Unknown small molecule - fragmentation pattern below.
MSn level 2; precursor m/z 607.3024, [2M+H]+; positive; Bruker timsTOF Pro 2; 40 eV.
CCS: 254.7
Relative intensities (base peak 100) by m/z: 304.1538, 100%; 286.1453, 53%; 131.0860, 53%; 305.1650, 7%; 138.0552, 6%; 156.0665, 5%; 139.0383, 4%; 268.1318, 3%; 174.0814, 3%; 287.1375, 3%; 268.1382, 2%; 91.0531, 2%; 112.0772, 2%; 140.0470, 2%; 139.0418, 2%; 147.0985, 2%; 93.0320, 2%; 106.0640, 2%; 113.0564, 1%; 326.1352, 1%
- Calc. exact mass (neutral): 303.1471
- Precursor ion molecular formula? C34H43N2O8+
- Main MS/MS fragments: 304.1538 C17H22NO4+, 286.1453 C17H20NO3+, 131.0860 C10H11+
- Give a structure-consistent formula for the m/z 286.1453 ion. C17H20NO3+
- Key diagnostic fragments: 91.0531 = benzyl/tropylium
- Assigned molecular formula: C17H21NO4
- Equivalents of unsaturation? 8
- Identify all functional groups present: amide; alcohol; benzene ring
- Title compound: (3R,4S,5R)-3,4,5-trihydroxy-N-[(1r,3r)-3-phenylcyclobutyl]cyclohex-1-ene-1-carboxamide
- Write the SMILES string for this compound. O=C(NC1CC(c2ccccc2)C1)C1=CC(O)C(O)C(O)C1
